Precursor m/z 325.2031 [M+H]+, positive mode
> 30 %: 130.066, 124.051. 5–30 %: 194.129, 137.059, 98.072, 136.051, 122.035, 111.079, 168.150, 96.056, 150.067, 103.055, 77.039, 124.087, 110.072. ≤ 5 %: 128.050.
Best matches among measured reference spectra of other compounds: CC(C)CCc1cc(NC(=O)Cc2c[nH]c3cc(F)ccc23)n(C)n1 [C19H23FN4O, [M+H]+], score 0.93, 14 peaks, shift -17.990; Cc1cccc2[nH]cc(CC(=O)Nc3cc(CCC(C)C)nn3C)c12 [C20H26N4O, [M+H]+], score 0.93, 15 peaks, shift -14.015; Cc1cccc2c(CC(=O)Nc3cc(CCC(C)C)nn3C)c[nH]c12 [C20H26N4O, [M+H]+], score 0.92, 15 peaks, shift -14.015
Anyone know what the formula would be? C19H24N4O
m/z 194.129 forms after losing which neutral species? C9H9N
Canonical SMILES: CC(C)CCc1cc(NC(=O)Cc2c[nH]c3ccccc23)n(C)n1
Instrument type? Bruker timsTOF Pro 2
CE: 60 eV
CCS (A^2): 186.1
